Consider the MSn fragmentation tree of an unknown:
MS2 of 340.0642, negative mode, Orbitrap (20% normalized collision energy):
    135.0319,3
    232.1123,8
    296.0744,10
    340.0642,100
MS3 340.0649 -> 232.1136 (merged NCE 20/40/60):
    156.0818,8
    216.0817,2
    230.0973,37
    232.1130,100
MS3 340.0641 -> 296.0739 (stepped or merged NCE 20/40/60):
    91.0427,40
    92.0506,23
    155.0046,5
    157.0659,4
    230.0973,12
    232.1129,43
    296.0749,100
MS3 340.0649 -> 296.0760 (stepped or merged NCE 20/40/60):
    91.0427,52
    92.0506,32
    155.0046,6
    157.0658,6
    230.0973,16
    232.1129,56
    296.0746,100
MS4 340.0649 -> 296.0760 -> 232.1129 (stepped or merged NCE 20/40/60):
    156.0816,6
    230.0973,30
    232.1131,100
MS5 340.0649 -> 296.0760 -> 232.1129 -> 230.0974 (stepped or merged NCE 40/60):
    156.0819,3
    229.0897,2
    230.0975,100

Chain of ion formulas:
C18H14NO4S- -(CO2)-> C17H14NO2S-
C18H14NO4S- -(CO2)-> C17H14NO2S-
Adduct: [M-H]-
Formula: C18H15NO4S
Smiles: Cc1ccc(S(=O)(=O)Nc2ccccc2C(=O)O)c2ccccc12
